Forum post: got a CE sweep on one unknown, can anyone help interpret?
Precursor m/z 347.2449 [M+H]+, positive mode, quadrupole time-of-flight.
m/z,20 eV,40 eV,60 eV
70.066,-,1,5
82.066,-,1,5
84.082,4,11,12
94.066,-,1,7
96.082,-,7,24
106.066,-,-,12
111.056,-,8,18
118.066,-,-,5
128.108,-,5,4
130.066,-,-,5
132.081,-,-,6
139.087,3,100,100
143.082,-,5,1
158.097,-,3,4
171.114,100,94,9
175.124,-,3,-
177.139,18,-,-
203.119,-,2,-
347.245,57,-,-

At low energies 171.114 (C8H15N2O2+) dominates the spectrum; 139.087 (C7H11N2O+) does so at high energies.
Annotated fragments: 177.139 C11H17N2+, 171.114 C8H15N2O2+, 139.087 C7H11N2O+, 111.056 C5H7N2O+, 106.066 C7H8N+, 96.082 C6H10N+, 84.082 C5H10N+. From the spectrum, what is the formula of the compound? C19H30N4O2. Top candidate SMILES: COCCN1CCC(NC(=O)N2CCCC(Nc3ccccc3)C2)C1.
